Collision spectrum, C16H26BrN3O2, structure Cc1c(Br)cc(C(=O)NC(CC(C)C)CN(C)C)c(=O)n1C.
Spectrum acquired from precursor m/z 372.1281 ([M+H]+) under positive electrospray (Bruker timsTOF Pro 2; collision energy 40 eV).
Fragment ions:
226.982 (999) "C8H8BrN2O+"; 227.966 (220) "C8H7BrNO2+"; 327.072 (213) "C14H20BrN2O2+"; 128.144 (25) "C8H18N+"
